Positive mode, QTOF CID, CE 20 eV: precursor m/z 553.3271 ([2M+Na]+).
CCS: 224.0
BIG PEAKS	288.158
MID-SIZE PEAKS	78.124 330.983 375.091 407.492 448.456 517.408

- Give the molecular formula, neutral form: C15H23NO3
- Ion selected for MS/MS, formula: C30H46N2NaO6+
